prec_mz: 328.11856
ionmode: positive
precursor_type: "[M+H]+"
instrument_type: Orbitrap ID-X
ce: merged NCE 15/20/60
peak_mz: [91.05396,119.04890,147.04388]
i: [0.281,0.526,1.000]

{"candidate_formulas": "C11H23ClN3O4P (-0.6 ppm), C12H23Cl2N3O3 (-1.1 ppm), C11H14F5N5O (-1.7 ppm), C18H17NO5 (+1.9 ppm), C19H13N5O (-2.2 ppm); 20 CHNOPSFCl formulas within 5 ppm", "formula": "C18H17NO5", "fragments": "147.04388 C9H7O2+, 119.04890 C8H7O+, 91.05396 C7H7+", "class": "Amino acids, peptides, and analogues", "smiles": "c1cc(O)ccc1C=CC(=O)NC(Cc1ccc(O)cc1)C(=O)O", "name": "(2S)-3-(4-hydroxyphenyl)-2-[3-(4-hydroxyphenyl)prop-2-enamido]propanoic acid"}
